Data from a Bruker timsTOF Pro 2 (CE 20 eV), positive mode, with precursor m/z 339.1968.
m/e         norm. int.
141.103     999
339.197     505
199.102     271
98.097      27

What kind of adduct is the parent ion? [M+H]+
Identify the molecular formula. C15H26N6OS
Fragment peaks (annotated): 199.102 C8H15N4S+, 141.103 C7H13N2O+
Total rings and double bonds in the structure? 6
Contained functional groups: tertiary amine; urea; piperidine; piperazine
SMILES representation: CCc1nsc(N2CCN(C(=O)NC3CCN(C)CC3)CC2)n1
Identified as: 4-(3-ethyl-1,2,4-thiadiazol-5-yl)-N-(1-methylpiperidin-4-yl)piperazine-1-carboxamide
